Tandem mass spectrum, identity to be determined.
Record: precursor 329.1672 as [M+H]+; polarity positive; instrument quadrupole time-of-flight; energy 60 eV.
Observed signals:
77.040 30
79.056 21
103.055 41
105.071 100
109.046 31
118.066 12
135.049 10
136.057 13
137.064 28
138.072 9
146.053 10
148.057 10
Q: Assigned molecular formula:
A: C19H21FN2O2
Q: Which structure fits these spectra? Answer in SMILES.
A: c1cccc(C(C)NC(=O)N2CCOC(c3ccc(F)cc3)C2)c1
